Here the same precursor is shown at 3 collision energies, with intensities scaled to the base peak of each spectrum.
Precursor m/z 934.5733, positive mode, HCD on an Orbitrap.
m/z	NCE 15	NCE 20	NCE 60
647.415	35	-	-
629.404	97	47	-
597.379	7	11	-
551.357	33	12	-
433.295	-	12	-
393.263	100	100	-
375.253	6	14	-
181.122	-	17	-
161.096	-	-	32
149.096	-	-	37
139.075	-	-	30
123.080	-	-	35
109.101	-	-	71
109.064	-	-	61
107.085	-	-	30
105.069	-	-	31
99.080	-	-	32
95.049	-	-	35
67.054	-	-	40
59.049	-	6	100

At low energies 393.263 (C23H37O5+) dominates the spectrum; 59.049 (C3H7O+) does so at high energies.
1. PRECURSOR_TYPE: [M+NH4]+
2. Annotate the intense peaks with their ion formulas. 647.415 C37H59O9+, 551.357 C31H51O8+, 393.263 C23H37O5+, 149.096 C10H13O+, 139.075 C8H11O2+, 123.080 C8H11O+, 109.101 C8H13+, 109.064 C7H9O+
3. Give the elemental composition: C47H80O17
4. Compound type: Organooxygen compounds
5. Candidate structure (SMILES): COC1CC(OC2CC(C3OC(C)(O)C(C)CC3C)OC2C2(C)CCC(C3(C)CCC4(CC(O)C(C)C(C(C)C5OC(O)(CC(=O)O)C(C)C(OC)C5OC)O4)O3)O2)OC(C)C1OC
